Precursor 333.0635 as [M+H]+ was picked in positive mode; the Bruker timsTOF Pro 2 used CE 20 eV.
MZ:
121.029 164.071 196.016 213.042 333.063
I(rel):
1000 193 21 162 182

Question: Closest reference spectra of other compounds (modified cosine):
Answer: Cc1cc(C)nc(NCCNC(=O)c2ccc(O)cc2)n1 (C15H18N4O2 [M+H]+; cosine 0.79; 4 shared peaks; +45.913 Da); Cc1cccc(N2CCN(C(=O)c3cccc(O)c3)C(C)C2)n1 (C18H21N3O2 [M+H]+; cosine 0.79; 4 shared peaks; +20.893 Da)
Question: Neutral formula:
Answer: C12H11F3N4O2S
Question: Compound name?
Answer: 4-hydroxy-N-(2-{[5-(trifluoromethyl)-1,3,4-thiadiazol-2-yl]amino}ethyl)benzamide
Question: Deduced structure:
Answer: O=C(NCCNc1nnc(C(F)(F)F)s1)c1ccc(O)cc1
